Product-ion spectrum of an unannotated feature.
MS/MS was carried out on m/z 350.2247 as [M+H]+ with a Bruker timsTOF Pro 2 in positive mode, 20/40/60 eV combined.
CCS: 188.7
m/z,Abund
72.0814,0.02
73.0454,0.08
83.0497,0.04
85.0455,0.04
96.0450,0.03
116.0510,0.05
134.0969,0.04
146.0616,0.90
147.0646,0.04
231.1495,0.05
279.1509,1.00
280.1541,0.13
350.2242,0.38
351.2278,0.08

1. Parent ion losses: C4H9N (pyrrolidine) to 279.1509
2. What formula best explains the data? C19H28FN3O2
3. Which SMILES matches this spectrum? Cc1ccc(C(CNC(=O)N2CCC(F)(CO)C2)N2CCCC2)cc1
4. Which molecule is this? 3-fluoro-3-(hydroxymethyl)-N-[2-(4-methylphenyl)-2-(pyrrolidin-1-yl)ethyl]pyrrolidine-1-carboxamide
